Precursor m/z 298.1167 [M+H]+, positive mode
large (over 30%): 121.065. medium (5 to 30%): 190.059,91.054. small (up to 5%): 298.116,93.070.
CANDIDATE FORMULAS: C10H20ClN3O5 (+0.9 ppm), C9H12FN9O2 (-1.3 ppm), C14H14F3N3O (+1.8 ppm), C16H15N3O3 (-6.5 ppm); 33 CHNOPSFCl formulas within 10 ppm
FORMULA: C14H14F3N3O
SMILES: O(C)c1ccccc1CNc1nc(C)cc(C(F)(F)F)n1
INSTRUMENT: Bruker timsTOF Pro 2
COLLISION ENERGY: 20 eV
CCS: 161.5
